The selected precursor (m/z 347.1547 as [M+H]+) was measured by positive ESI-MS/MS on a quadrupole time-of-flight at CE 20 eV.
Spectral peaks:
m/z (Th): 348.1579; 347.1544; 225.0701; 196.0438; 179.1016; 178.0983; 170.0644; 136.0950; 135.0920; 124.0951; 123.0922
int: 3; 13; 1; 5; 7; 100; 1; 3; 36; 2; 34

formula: C17H22N4O2S
smiles: CN(C)c1ncccc1CNC(=O)N1CCOC(c2ccsc2)C1
